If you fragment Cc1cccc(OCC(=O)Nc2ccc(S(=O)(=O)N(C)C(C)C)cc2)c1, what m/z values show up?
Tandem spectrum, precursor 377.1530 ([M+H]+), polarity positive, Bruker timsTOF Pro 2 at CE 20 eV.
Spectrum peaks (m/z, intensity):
[304.0645, 100.0] C15H14NO4S+;[335.1066, 91.5] C16H19N2O4S+;[121.0657, 15.2] C8H9O+;[156.0123, 11.7] C6H6NO2S+;[199.0548, 7.1];[212.1079, 5.4] C14H14NO+;[133.0530, 5.2] C8H7NO+;[377.1544, 4.5] C19H25N2O4S+;[256.0980, 3.5];[187.0541, 2.3]
CCS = 199.6
